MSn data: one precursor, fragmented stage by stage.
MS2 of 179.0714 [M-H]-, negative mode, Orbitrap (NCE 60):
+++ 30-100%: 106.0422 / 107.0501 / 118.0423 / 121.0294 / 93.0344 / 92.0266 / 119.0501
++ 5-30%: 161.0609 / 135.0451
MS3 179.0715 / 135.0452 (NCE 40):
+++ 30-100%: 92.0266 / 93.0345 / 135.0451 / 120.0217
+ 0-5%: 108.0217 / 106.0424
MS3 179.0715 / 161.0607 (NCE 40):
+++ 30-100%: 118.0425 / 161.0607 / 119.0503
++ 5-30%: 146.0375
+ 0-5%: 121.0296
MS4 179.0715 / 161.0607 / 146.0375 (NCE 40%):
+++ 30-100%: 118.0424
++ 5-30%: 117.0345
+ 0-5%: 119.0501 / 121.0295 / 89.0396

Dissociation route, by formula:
C10H11O3-, minus C2H4O gives C8H7O2-
C10H11O3-, minus H2O gives C10H9O2-, minus CH3 gives C9H6O2-
1. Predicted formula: C10H12O3
2. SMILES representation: CC(=O)c1ccc(O)c(CCO)c1
